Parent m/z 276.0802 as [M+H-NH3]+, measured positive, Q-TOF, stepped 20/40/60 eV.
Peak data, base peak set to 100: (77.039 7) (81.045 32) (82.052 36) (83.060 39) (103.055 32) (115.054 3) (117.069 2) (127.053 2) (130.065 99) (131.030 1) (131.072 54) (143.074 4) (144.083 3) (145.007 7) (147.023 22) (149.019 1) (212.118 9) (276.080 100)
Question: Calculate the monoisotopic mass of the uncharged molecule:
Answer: 292.0994
Question: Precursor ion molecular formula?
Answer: C13H14N3O2S+
Question: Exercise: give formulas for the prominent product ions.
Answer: 131.072 C9H9N+; 130.065 C9H8N+; 103.055 C8H7+; 83.060 C4H7N2+; 82.052 C4H6N2+
Question: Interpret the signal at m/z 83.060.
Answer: C4H7N2+
Question: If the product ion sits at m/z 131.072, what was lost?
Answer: C4H5N2O2S
Question: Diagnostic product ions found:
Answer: 77.039 = phenyl
Question: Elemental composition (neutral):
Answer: C13H16N4O2S
Question: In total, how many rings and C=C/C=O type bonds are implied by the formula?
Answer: 8
Question: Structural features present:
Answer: primary amine, sulfonamide, benzene ring, imidazole
Question: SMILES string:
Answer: Cn1cnc(S(=O)(=O)NC2Cc3ccccc3C2N)c1
